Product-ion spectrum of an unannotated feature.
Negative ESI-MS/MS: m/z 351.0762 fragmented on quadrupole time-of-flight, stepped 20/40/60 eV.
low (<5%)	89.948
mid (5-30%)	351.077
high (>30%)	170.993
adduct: [M-H]-
formula: C15H17FN4OS2
smiles: C=CCNc1nnc(SCC(=O)N(C)Cc2ccc(F)cc2)s1
